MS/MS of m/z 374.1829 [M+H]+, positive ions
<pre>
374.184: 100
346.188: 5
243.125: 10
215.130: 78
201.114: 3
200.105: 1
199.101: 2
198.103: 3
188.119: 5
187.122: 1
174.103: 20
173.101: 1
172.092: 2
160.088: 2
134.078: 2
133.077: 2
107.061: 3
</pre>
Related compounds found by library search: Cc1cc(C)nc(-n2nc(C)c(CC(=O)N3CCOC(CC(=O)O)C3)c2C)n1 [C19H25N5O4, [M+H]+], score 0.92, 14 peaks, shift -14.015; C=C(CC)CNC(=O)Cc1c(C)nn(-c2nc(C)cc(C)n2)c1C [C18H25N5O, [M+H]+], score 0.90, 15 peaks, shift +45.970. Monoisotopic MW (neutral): 373.1750. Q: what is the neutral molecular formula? C18H23N5O4. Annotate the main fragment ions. 346.188 C17H24N5O3+; 243.125 C13H15N4O+; 215.130 C12H15N4+; 198.103 C12H12N3+; 174.103 C10H12N3+; 107.061 C6H7N2+. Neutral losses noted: CO (carbon monoxide) to 346.188. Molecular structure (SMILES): Cc1cc(C)nc(-n2nc(C)c(CC(=O)N3CCOC(C(=O)O)C3)c2C)n1. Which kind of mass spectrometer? Bruker timsTOF Pro 2. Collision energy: 20/40/60 eV combined. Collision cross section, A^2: 191.9.
